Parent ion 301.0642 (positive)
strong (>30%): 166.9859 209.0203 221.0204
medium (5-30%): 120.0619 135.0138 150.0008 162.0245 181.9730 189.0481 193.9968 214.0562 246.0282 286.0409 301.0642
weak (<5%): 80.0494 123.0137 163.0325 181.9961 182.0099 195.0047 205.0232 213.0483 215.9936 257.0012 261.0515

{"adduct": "[M+H]+", "formula": "C13H14F2N2S2", "precursor_ion": "C13H15F2N2S2+", "fragments": "286.0409 C12H12F2N2S2+; 221.0204 C10H9N2S2+; 214.0562 C12H10N2S+; 209.0203 C9H9N2S2+; 193.9968 C8H6N2S2+; 189.0481 C10H9N2S+; 166.9859 C7H5NS2+; 120.0619 C5H8F2N+", "smiles": "CSc1cccc2sc(N3CCC(F)(F)CC3)nc12", "name": "2-(4,4-difluoropiperidin-1-yl)-4-(methylsulfanyl)-1,3-benzothiazole", "instrument": "Orbitrap ID-X", "collision_energy": "NCE 60%"}
